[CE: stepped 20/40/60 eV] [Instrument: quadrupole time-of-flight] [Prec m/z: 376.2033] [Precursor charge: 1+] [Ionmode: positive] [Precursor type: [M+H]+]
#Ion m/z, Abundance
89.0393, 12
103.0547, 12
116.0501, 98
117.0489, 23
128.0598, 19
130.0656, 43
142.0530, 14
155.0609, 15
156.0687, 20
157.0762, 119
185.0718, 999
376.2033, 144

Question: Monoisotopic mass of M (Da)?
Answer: 375.1947
Question: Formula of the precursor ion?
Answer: C23H26N3O2+
Question: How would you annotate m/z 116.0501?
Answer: C8H6N+
Question: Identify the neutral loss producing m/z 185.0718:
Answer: C12H17NO
Question: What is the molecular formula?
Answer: C23H25N3O2
Question: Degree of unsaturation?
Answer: 13
Question: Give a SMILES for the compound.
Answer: Cc1ccn(-c2ccc(C(=O)N3CCC(COc4ccccc4)CC3)cc2)n1
